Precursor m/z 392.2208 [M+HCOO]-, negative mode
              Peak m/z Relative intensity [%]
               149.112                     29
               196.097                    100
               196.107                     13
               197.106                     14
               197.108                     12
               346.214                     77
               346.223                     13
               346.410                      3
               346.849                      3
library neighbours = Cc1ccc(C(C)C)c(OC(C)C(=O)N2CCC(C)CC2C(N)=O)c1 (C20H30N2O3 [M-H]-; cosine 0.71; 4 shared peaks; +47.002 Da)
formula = C19H29N3O3
neutral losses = CH2O2 (formic acid from the adduct) to 346.214
groups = carboxylic acid; amide; pyrazole
smiles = Cn1nc(C2CCCC2)cc1C(=O)NCC1CCC(CC(=O)O)CC1
instrument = Bruker timsTOF Pro 2
collision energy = 40 eV
ccs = 201.5
